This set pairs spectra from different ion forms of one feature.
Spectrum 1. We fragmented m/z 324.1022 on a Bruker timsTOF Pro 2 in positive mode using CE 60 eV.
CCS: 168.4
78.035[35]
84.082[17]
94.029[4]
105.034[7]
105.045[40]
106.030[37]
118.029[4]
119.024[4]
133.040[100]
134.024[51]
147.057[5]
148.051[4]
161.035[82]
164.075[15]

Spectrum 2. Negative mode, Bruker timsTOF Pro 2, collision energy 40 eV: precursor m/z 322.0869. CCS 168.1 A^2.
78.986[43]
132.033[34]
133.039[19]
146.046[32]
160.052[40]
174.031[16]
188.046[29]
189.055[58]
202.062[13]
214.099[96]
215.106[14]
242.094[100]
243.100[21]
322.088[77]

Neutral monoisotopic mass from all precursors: 323.0949 from 324.1022 as [M+H]+, 323.0942 from 322.0869 as [M-H]-.
Question: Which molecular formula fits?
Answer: C14H17N3O4S
Question: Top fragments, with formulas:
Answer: from the [M+H]+ precursor, 161.035 C8H5N2O2+, 133.040 C7H5N2O+, 105.045 C6H5N2+, 84.082 C5H10N+, 78.035 C5H4N+
Question: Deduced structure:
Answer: C1CC(CS(C)(=O)=O)CN1C(=O)c1c[nH]nc1-c1ccoc1
